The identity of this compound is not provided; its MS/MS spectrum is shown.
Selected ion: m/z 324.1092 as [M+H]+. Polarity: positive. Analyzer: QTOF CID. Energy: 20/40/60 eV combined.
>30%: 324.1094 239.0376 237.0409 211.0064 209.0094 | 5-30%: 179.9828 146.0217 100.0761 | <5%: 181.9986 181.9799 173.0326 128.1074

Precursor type [M+H]+; M(neutral) = 324.1092 - 1.0073 = 323.1019 Da.
Mass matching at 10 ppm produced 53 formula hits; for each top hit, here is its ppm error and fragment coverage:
C13H17ClF3N3O +2.2 ppm, 77%
C12H17F3N3O2P +2.7 ppm, 77%
C11H14ClN9O +2.9 ppm, 74%
C10H18ClN5O5 +7.0 ppm, 77%
Both C13H17ClF3N3O and C10H18ClN5O5 account for the product ions equally. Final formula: C13H17ClF3N3O (+2.2 ppm, RDBE 5).
Fragment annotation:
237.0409 C9H9ClF3N2+, loss of morpholine (C4H9NO)
209.0094 C7H5ClF3N2+, loss of C6H13NO
181.9986 C6H4ClF3N+, loss of C7H14N2O
179.9828 C6H2ClF3N+, loss of C7H16N2O
173.0326 C7H4F3N2+, loss of C6H14ClNO
146.0217 C6H3F3N+, loss of C7H15ClN2O
128.1074 C7H14NO+, loss of C6H4ClF3N2
100.0761 C5H10NO+, loss of C8H8ClF3N2; methylene-morpholinium
Portions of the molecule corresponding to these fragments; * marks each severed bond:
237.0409 *CCCNc1ncc(C(F)(F)F)cc1Cl
209.0094 *CNc1ncc(C(F)(F)F)cc1Cl
181.9986 *c1ncc(C(F)(F)F)cc1Cl
179.9828 *c1ncc(C(F)(F)F)cc1Cl
Note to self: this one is FC(F)(F)c1cnc(NCCCN2CCOCC2)c(Cl)c1, C13H17ClF3N3O.
Isomers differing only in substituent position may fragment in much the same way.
